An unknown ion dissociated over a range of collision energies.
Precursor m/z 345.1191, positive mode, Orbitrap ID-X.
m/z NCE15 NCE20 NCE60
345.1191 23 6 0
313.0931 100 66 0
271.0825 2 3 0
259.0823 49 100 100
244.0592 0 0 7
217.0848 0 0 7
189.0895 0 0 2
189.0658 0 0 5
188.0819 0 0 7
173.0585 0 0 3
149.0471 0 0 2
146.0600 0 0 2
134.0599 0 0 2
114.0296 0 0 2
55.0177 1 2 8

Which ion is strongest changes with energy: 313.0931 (C15H13N4O4+) at the low end, 259.0823 (C12H11N4O3+) at the high end.
Adduct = [M+H]+
Fragments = 313.0931 C15H13N4O4+; 259.0823 C12H11N4O3+
Formula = C16H16N4O5
Smiles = C(=O)(CCn1nc2c(=O)n(-c3ccc(OC)cc3)ccn2c1=O)OC
Name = methyl 3-[7-(4-methoxyphenyl)-3,8-dioxo-2H,3H,7H,8H-[1,2,4]triazolo[4,3-a]pyrazin-2-yl]propanoate
